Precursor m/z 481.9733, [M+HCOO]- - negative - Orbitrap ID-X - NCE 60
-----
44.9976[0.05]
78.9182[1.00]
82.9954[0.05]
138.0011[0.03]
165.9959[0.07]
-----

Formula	C18H16BrNO3S2
Fragments	82.9954 C4H3S-; 78.9182 Br-
Smiles	COc1ccc(Br)c(C(=O)NCC(O)(c2ccsc2)c2cccs2)c1
